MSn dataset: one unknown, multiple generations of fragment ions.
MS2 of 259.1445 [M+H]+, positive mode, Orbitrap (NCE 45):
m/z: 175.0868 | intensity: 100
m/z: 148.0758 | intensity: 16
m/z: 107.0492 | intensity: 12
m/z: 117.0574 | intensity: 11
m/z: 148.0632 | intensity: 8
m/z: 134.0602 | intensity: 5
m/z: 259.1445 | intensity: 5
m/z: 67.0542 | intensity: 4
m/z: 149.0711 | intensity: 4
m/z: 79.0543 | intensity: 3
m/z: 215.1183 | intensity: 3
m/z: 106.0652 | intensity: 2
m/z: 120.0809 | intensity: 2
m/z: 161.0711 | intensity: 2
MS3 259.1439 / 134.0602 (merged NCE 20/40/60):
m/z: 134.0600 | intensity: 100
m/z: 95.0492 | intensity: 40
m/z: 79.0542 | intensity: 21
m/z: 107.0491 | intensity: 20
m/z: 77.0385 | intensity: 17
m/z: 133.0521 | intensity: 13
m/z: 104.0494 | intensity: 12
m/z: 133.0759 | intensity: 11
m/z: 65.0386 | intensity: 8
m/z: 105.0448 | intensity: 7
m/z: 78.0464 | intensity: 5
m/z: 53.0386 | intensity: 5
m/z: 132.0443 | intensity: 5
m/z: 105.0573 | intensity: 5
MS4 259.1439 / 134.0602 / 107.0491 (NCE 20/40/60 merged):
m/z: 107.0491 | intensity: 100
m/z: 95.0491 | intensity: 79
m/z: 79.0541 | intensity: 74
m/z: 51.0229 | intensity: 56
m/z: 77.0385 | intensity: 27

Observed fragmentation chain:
C15H19N2O2+, minus C7H11NO gives C8H8NO+, minus CHN gives C7H7O+
{"formula": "C15H18N2O2", "smiles": "Cc1cccc2nc(N3CCOCC4(CC4)C3)oc12"}
